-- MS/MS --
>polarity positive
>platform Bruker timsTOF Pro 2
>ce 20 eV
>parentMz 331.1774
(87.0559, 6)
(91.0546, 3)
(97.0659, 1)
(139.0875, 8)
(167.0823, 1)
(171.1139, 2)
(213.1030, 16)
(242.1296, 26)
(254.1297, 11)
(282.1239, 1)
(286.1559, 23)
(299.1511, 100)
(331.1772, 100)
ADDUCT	[M+H]+
NEUTRAL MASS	330.1692
FORMULA	C17H22N4O3
DIAGNOSTIC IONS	91.0546 = benzyl/tropylium
RDBE	9
SMILES	C1CC(OC)(c2nc(Cc3ccccc3)no2)CCN1CC(N)=O
